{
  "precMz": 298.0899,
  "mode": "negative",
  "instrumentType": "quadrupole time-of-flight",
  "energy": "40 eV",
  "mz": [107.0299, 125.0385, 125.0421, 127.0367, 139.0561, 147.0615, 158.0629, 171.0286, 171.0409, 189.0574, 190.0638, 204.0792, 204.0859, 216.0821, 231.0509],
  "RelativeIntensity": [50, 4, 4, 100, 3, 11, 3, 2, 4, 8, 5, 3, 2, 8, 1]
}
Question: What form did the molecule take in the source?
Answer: [M-H]-
Question: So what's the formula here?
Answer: C14H15F2NO4
Question: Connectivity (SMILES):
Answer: Cc1cc(F)c(C(=O)N2CCOC(CC(=O)O)C2)cc1F
